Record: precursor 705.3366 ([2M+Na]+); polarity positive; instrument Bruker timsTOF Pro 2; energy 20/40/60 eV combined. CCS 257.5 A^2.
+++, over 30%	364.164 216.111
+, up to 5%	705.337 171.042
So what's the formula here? C19H23N3O3. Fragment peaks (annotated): 364.164 C19H23N3NaO3+; 216.111 C10H15N3NaO+. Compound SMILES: CCc1nnc(C23CCC2CCN3C(=O)c2cccc(CC)c2O)o1.
